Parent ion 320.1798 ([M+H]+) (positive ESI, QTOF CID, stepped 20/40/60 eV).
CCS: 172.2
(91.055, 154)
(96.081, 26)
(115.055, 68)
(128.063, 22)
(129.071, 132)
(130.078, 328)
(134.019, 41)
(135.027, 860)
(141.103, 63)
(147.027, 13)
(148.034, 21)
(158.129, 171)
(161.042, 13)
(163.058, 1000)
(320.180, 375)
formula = C17H25N3OS
diagnostic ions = 91.055 = benzyl/tropylium
groups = amide; secondary amine; tertiary amine; thioether; benzene ring; piperidine
smiles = NC(=O)CN1CCC(NC2CCCSc3ccccc32)CC1
